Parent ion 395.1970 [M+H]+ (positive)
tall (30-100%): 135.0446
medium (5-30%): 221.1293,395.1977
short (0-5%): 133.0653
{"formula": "C23H26N2O4", "fragments": "221.1293 C12H17N2O2+, 135.0446 C8H7O2+", "diagnostic_ions": "135.0446 = methylenedioxybenzyl or methoxybenzoyl", "smiles": "C1COc2ccccc2C1CC(=O)N1CCN(C(=O)c2ccc(OC)cc2)CC1", "name": "2-(3,4-dihydro-2H-1-benzopyran-4-yl)-1-[4-(4-methoxybenzoyl)piperazin-1-yl]ethan-1-one", "instrument": "Bruker timsTOF Pro 2", "collision_energy": "20 eV", "ccs": "194.1"}
